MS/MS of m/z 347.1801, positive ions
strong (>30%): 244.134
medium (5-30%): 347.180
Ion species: [M+H]+. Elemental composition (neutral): C19H26N2O2S. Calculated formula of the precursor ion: C19H27N2O2S+. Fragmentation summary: 244.134 C15H18NO2+. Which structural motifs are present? amide, thioether, benzene ring. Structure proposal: C=CC(C)(CC)C(=O)Nc1cccc(C(=O)N2CCSCC2)c1C. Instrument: Bruker timsTOF Pro 2. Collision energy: 20 eV. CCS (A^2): 187.5.
